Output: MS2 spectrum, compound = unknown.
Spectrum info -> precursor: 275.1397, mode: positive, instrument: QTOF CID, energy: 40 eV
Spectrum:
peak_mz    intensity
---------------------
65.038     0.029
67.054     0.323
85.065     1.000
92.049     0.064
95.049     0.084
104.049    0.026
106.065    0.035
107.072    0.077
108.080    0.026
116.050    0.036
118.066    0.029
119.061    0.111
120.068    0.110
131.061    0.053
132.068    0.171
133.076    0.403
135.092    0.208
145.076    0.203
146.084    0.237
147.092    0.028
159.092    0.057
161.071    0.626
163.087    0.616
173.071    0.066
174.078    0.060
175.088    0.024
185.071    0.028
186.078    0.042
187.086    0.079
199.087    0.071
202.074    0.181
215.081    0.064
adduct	[M+H]+
neutral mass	274.1317
formula	C15H18N2O3
rdbe	8
smiles	CC1CCC(C(=O)N2CC(=O)N(C)c3ccccc32)O1
name	1-methyl-4-(5-methyloxolane-2-carbonyl)-1,2,3,4-tetrahydroquinoxalin-2-one
